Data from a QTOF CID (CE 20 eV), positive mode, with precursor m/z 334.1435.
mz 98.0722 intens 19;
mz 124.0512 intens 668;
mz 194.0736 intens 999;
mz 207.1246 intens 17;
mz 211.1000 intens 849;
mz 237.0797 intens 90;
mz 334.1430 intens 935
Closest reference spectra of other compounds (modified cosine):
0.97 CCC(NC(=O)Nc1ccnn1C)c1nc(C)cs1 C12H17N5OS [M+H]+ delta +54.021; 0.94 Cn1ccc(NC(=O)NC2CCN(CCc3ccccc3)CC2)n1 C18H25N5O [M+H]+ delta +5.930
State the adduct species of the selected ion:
[M+H]+
Possible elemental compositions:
C21H19NO3 (-0.8 ppm), C16H20ClN5O (+1.8 ppm), C8H24ClN7O3S (+3.7 ppm), C13H23F4NO2S (-7.0 ppm), C9H16F5N7O (+7.7 ppm); 54 CHNOPSFCl formulas within 10 ppm
Suggest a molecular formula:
C16H20ClN5O
Annotation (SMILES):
Cn1ccc(NC(=O)NC2CCCN(c3ccccc3Cl)C2)n1
